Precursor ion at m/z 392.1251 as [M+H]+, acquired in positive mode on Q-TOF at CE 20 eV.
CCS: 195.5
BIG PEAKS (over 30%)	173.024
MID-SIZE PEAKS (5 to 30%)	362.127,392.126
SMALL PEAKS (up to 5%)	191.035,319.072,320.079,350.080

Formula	C21H17N3O5
Smiles	C(=O)(Nc1nonc1-c1ccc(OC(C)C)cc1)c1cc2ccccc2oc1=O
